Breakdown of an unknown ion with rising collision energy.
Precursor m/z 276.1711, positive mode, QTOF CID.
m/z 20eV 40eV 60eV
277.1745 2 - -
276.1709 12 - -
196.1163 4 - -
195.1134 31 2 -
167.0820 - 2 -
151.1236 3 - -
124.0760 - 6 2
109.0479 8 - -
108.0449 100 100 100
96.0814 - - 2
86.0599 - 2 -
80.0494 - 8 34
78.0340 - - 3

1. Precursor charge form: [M+H]+
2. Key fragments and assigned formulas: 195.1134 C10H15N2O2+, 108.0449 C6H6NO+, 80.0494 C5H6N+
3. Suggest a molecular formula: C15H21N3O2
4. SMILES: Cn1cccc1C(=O)N1CCC(N2CCCC2=O)CC1
